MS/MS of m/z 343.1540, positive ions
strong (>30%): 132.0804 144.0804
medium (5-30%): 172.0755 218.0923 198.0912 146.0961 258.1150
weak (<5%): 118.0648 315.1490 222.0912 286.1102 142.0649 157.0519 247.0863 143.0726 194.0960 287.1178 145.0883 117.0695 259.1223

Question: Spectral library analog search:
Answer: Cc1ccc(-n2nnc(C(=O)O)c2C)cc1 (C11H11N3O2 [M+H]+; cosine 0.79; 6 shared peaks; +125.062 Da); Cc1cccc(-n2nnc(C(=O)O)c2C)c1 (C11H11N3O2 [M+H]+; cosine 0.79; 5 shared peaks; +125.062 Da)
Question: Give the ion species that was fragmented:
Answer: [M+H]+
Question: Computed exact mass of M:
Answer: 342.1481
Question: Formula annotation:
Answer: C21H18N4O
Question: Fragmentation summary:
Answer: 172.0755 C11H10NO+; 144.0804 C10H10N+; 142.0649 C10H8N+
Question: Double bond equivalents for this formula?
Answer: 15
Question: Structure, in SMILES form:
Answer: CCc1c(C(=O)Nc2ccc3ccccc3c2)nnn1-c1ccccc1
Question: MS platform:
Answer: Orbitrap ID-X
Question: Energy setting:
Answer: NCE 30
